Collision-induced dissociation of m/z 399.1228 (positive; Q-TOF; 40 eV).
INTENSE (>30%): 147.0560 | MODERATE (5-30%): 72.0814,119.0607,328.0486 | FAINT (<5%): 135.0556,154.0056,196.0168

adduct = [M+H]+
candidate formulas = C15H28Cl2F3O2P (-0.2 ppm), C17H20ClFN4O4 (-0.5 ppm), C10H20ClFN10O2S (-2.2 ppm), C20H19ClN4O3 (+2.4 ppm), C12H18ClF3N8O2 (-9.6 ppm); 185 CHNOPSFCl formulas within 10 ppm
formula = C20H19ClN4O3
fragments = 328.0486 C16H11ClN3O3+; 154.0056 C7H5ClNO+; 147.0560 C8H7N2O+; 119.0607 C7H7N2+; 72.0814 C4H10N+
rdbe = 13
smiles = O=C(Cn1c(=O)[nH]c2ccccc21)Nc1ccc(Cl)cc1C(=O)N1CCCC1
